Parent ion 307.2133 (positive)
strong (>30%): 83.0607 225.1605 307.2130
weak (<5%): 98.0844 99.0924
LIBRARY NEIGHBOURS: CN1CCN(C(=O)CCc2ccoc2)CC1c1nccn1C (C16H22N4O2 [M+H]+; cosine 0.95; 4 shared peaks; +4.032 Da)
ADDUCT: [M+H]+
NEUTRAL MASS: 306.2056
FORMULA: C16H26N4O2
NAME: 1-[4-methyl-3-(1-methyl-1H-imidazol-2-yl)piperazin-1-yl]-3-(oxolan-3-yl)propan-1-one
SMILES: C(CC1CCOC1)C(=O)N1CCN(C)C(c2nccn2C)C1
INSTRUMENT: Bruker timsTOF Pro 2
COLLISION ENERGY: 20 eV
CCS: 168.7
